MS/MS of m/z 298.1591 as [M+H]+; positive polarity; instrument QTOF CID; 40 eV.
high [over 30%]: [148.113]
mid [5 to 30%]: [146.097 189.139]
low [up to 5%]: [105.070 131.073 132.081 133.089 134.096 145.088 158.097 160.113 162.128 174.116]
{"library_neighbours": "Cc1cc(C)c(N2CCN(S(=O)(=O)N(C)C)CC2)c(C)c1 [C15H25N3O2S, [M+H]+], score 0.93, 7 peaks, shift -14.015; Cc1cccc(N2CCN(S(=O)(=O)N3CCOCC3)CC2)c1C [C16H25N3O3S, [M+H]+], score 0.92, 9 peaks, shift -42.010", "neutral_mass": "297.1511", "formula": "C14H23N3O2S", "fragments": "189.139 C12H17N2+, 148.113 C10H14N+, 146.097 C10H12N+", "smiles": "Cc1ccc(N2CCN(S(=O)(=O)N(C)C)CC2)c(C)c1"}
